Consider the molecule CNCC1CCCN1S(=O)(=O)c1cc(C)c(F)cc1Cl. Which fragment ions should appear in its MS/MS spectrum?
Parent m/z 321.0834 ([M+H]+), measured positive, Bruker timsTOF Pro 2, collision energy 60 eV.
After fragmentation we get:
LARGE (> 30 %): 107.0297; 143.0065 | MEDIUM (5–30 %): 82.0655; 83.0295; 95.0297; 108.0372; 116.9907; 131.0064; 159.0014; 171.0126 | SMALL (≤ 5 %): 96.0810; 98.0966
Collision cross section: 166.7
